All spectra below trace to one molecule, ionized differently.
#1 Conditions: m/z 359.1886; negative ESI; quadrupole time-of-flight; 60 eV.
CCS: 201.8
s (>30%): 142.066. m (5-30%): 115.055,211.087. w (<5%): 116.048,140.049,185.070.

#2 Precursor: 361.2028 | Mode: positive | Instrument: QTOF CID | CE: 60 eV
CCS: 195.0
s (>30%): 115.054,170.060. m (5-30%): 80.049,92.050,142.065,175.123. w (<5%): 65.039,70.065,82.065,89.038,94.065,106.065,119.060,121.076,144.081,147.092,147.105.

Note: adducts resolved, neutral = 360.1959 from 359.1886 as [M-H]-; 360.1955 from 361.2028 as [M+H]+.
Which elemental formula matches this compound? C22H24N4O. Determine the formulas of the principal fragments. from the [M-H]- precursor, 211.087 C13H11N2O-; 142.066 C10H8N-; 140.049 C10H6N-. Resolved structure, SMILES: O=C(NC1CCN(Cc2ccncc2)CC1)c1ccc(-c2ccccc2)[nH]1.
